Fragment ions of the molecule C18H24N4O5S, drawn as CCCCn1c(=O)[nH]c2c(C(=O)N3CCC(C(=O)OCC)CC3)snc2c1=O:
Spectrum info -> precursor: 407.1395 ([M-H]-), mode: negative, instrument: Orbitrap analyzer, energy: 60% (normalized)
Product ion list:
41.998: 11 CNO- | 65.998: 8 | 73.970: 9 | 81.975: 14 | 124.981: 19 | 137.988: 11 | 139.968: 16 | 197.039: 8 | 224.049: 13 C9H10N3O2S- | 262.028: 8 C11H8N3O3S- | 280.039: 85 | 308.070: 100
